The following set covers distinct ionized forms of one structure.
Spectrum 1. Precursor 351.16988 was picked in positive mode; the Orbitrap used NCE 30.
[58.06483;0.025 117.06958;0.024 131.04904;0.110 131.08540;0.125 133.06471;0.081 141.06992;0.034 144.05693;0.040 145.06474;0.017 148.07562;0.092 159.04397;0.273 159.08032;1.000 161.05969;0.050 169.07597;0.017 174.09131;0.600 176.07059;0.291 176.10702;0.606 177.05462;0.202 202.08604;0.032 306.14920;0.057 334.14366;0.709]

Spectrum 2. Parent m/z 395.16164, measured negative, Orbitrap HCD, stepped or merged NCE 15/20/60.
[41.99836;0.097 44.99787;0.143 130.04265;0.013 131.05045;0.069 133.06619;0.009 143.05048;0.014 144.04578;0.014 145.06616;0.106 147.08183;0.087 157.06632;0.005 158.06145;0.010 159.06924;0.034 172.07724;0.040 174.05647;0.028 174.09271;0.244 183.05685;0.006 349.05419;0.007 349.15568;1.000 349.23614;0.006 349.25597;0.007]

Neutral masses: 350.1626 from 351.16988 as [M+H]+; 350.1634 from 395.16164 as [M+HCOO]-.
Question: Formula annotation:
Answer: C21H22N2O3
Question: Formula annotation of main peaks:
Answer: from the [M+H]+ precursor, 334.14366 C21H20NO3+; 176.10702 C11H14NO+; 176.07059 C10H10NO2+; 174.09131 C11H12NO+; 159.08032 C11H11O+
Question: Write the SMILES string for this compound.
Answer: C1c2ccc(O)cc2C2(CC2)CN1C(=O)CCc1ccccc1C(N)=O
